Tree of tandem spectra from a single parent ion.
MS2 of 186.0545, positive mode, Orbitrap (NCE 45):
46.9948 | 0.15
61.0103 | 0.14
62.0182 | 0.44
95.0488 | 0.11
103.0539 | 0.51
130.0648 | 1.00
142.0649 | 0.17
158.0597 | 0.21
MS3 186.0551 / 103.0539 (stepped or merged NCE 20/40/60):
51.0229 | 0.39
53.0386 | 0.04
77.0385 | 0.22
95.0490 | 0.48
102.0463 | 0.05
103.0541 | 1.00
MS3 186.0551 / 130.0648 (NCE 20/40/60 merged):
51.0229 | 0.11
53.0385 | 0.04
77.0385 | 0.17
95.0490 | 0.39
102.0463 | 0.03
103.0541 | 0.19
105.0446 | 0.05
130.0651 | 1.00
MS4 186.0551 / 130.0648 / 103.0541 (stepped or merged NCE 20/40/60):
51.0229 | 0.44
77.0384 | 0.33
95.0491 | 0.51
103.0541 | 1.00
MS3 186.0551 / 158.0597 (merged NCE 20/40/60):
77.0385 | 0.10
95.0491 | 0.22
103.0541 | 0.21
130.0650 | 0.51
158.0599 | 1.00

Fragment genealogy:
C11H8NO2+, minus C2O2 gives C9H8N+, minus CHN gives C8H7+
C11H8NO2+, minus CO gives C10H8NO+
{"adduct": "[M+H-H2O]+", "formula": "C11H9NO3", "smiles": "[nH]1cc(C(=O)O)c(=O)c2cccc(C)c12"}
